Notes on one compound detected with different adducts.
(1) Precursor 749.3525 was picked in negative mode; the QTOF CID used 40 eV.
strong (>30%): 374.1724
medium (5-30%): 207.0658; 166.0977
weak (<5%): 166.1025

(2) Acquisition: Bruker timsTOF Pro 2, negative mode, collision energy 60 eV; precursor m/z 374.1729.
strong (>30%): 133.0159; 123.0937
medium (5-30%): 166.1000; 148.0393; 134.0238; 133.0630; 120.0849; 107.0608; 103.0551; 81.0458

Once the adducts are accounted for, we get 375.1799 from 749.3525 as [2M-H]-; 375.1802 from 374.1729 as [M-H]-.
{"formula": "C19H25N3O5", "fragments": "from the [M-H]- precursor, 166.1000 C8H12N3O-, 123.0937 C7H11N2-, 107.0608 C6H7N2-, 103.0551 C8H7-", "name": "3-[(3-tert-butyl-1H-pyrazol-5-yl)formamido]-3-(3,4-dimethoxyphenyl)propanoic acid", "smiles": "COc1ccc(C(CC(=O)O)NC(=O)c2cc(C(C)(C)C)n[nH]2)cc1OC"}
